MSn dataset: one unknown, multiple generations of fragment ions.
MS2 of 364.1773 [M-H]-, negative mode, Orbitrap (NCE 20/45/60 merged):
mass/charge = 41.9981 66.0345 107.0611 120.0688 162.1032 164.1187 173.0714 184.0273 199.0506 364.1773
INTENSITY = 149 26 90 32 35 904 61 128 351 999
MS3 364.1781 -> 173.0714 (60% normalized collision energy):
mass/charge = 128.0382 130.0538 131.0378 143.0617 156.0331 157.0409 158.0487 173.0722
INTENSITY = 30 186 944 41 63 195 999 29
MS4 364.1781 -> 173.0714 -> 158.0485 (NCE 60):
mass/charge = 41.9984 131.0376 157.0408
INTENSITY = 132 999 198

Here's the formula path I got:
C20H22N5O2- -(C10H13N3O)-> C10H9N2O- -(CH3)-> C9H6N2O-
Elemental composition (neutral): C20H23N5O2. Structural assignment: Cc1[nH]ncc1C1CCN(C(=O)Nc2ccc3ccc(=O)n(C)c3c2)CC1.
